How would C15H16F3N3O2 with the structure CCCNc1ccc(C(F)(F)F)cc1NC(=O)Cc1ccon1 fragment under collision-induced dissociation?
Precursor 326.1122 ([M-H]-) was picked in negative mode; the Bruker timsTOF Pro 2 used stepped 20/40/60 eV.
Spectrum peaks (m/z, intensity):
Large (30-100%): 217.096 [C10H12F3N2-]	243.075 [C11H10F3N2O-]	326.111 [C15H15F3N3O2-]
Medium (5-30%): 82.031	108.009 [C5H2NO2-]	181.022 [C8H3F2N2O-]	185.034 [C8H4F3N2-]	197.090 [C10H11F2N2-]	200.021 [C8H3F3N2O-]	201.028 [C8H4F3N2O-]	213.064 [C10H8F3N2-]
Small (0-5%): 174.041 [C7H5F3N2-]	177.083 [C10H10FN2-]	198.041 [C9H5F3N2-]	241.058	255.075
